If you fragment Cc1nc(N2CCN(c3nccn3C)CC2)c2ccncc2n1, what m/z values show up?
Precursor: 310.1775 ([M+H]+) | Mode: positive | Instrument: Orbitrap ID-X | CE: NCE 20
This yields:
- 30-100%: 310.178 [C16H20N7+]
- 5-30%: 124.087 [C6H10N3+] 151.098 [C7H11N4+] 187.098 [C10H11N4+]
- 0-5%: 150.102 [C8H12N3+]
